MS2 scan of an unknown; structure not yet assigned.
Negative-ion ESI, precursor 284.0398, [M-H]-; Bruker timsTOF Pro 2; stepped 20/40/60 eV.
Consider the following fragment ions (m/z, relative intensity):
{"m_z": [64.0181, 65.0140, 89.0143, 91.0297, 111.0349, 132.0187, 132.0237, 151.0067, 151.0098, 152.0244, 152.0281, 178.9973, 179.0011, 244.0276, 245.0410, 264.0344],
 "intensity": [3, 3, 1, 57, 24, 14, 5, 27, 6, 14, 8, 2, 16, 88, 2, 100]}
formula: C12H10ClF2N3O
smiles: FC1(F)CC(Nc2nnc(-c3cccc(Cl)c3)o2)C1
